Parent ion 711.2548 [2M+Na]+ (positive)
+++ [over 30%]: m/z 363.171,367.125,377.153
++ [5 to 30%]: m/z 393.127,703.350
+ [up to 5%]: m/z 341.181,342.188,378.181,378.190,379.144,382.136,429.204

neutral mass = 344.1336
formula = C19H18F2N2O2
precursor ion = C38H36F4N4NaO4+
instrument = Bruker timsTOF Pro 2
collision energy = 20 eV
ccs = 253.4
